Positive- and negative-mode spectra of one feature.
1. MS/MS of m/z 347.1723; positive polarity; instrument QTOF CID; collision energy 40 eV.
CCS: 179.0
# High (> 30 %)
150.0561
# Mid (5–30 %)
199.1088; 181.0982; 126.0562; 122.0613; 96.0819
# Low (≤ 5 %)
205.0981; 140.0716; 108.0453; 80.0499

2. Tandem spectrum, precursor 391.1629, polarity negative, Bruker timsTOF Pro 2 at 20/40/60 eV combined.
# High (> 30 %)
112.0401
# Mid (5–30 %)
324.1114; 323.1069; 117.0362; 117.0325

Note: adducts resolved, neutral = 346.1650 from 347.1723 as [M+H]+, 346.1647 from 391.1629 as [M+HCOO]-.
formula	C17H22N4O4
fragments	from the [M+H]+ precursor, 181.0982 C9H13N2O2+, 150.0561 C8H8NO2+, 126.0562 C6H8NO2+, 122.0613 C7H8NO+, 96.0819 C6H10N+
smiles	C1CC1c1nc(C(=O)N2CC(N3CC(C(=O)NC)CC3=O)C2)c(C)o1
